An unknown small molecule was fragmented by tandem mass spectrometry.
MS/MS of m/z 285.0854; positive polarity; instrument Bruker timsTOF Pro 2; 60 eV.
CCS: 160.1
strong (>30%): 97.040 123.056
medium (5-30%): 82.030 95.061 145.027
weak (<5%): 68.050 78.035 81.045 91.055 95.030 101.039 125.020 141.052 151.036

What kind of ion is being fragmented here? [M+H]+. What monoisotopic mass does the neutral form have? 284.0773. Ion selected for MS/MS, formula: C13H12F3N2O2+. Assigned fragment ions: 145.027 C7H4F3+. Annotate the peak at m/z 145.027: C7H4F3+. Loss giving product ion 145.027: C6H8N2O2. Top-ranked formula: C13H11F3N2O2. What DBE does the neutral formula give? 8. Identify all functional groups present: benzene ring; trifluoromethyl. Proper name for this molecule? 2-{2-[4-(trifluoromethyl)phenoxy]ethyl}-2,3-dihydropyridazin-3-one. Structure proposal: O=c1cccnn1CCOc1ccc(C(F)(F)F)cc1.
